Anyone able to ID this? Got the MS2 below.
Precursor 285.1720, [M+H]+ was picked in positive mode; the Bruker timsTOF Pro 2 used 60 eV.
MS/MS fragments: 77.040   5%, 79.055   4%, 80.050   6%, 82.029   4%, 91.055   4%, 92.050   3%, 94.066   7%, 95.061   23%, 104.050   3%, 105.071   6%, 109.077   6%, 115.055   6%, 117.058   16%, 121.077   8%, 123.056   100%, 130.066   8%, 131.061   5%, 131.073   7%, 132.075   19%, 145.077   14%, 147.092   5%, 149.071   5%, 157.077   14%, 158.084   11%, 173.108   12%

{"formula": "C16H20N4O", "smiles": "Cn1cc(C(=O)Nc2ccncc2)c(C2CCCCC2)n1", "name": "3-cyclohexyl-1-methyl-N-(pyridin-4-yl)-1H-pyrazole-4-carboxamide"}
